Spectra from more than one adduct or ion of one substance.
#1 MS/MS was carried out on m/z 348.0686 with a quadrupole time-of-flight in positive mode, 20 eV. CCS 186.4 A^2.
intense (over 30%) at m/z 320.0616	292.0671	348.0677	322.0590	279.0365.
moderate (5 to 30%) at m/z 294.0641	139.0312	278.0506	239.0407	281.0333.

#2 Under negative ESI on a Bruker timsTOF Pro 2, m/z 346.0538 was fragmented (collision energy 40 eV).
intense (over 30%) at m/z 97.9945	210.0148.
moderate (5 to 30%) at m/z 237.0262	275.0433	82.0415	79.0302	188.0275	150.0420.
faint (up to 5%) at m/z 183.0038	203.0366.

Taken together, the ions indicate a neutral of 347.0613 from 348.0686 as [M+H]+; 347.0611 from 346.0538 as [M-H]-.
Question: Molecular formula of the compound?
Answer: C15H14ClN5OS
Question: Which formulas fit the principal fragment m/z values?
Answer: from the [M+H]+ precursor, 239.0407 C11H12ClN2S+; 139.0312 C8H8Cl+
Question: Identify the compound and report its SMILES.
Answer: Cc1cccc(Cc2cnc(NC(=O)c3n[nH]nc3C)s2)c1Cl
